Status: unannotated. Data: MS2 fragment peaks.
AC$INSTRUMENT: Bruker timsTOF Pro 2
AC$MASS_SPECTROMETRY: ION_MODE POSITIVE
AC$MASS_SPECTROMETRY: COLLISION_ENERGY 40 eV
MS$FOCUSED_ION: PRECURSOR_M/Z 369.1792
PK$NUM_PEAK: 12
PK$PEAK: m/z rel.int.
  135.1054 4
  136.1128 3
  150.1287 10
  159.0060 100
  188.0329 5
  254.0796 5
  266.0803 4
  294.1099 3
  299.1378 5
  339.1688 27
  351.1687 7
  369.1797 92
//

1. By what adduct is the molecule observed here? [M+H]+
2. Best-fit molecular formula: C19H23F3N2O2
3. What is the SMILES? CCN1CC2(CCN(C(=O)c3ccc(F)c(F)c3F)CC2)C2COCC21
